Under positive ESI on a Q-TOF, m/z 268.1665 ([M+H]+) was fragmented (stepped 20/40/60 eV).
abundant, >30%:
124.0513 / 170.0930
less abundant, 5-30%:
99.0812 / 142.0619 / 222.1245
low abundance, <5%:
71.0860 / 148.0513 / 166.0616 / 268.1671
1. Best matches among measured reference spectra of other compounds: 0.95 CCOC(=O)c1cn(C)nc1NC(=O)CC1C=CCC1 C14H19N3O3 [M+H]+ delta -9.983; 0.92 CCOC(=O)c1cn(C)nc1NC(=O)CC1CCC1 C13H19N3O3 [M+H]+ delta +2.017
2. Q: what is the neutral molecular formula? C13H21N3O3
3. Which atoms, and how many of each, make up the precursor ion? C13H22N3O3+
4. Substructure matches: ester; amide; pyrazole
5. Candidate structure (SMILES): CCOC(=O)c1cn(C)nc1NC(=O)CC(C)(C)C
